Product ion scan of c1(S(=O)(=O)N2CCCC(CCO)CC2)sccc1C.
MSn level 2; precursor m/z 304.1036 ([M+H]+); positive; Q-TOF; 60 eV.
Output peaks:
- mid-size peaks, 5 to 30%: 82.0659 98.0968 124.1127
- big peaks, over 30%: 70.0656 83.0854 85.0113 96.0816 97.0110 110.0968 112.1125 113.0057 160.9725
